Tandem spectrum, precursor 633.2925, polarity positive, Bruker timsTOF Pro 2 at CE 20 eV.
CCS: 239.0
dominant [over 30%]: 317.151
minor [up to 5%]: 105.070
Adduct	[2M+H]+
Neutral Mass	316.1423
Formula	C17H20N2O4
Fragments	317.151 C17H21N2O4+
Smiles	Cc1ccc(CN2CC(C(=O)NC3(C(=O)O)CC3)CC2=O)cc1
Name	1-{1-[(4-methylphenyl)methyl]-5-oxopyrrolidine-3-amido}cyclopropane-1-carboxylic acid
